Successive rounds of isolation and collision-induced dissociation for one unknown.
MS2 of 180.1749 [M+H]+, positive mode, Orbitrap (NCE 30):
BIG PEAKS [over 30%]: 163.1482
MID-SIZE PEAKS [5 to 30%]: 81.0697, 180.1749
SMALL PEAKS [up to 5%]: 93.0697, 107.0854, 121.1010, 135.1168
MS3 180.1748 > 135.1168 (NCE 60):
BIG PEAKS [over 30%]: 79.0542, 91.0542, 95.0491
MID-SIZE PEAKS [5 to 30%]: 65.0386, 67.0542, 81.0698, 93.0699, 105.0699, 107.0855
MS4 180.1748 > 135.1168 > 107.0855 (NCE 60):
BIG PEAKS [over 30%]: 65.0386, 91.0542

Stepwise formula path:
C12H22N+ -(C2H7N)-> C10H15+ -(C2H4)-> C8H11+
{"formula": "C12H21N", "smiles": "CC(N)C12CC3CC(CC(C3)C1)C2", "name": "rimantadine"}
